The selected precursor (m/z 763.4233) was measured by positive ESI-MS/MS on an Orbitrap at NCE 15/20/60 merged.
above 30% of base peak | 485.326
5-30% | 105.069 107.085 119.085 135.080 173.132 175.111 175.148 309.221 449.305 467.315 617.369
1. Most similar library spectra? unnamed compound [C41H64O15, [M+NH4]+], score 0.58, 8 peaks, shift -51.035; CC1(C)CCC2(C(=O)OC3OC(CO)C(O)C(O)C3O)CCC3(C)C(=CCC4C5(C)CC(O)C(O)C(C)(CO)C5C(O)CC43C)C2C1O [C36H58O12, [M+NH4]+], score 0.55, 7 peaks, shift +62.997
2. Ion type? [M+H]+
3. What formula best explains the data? C41H62O13
4. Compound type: Lipids and lipid-like molecules / Steroids and steroid derivatives
5. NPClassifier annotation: Terpenoids / Triterpenoids
6. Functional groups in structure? ketone, alcohol, glycoside, steroid-type tetracycle
7. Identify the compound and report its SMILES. C12CCC(OC3OCC(O)C(O)C3OC3OC(C)C(O)C(O)C3O)C(C)(C)C1=CCC1C2(C)C(=O)CC2(C)C(C3(C)OC(C(C)C)=CC3=O)C(O)CC12C
8. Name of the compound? Picfeltarraenin IA
9. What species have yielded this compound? Picria felterrae
